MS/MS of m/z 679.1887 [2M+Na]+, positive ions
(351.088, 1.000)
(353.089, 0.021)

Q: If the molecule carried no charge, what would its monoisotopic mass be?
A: 328.0994
Q: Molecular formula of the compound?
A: C16H16N4O2S
Q: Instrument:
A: Bruker timsTOF Pro 2
Q: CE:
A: 20 eV
Q: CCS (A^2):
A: 263.2
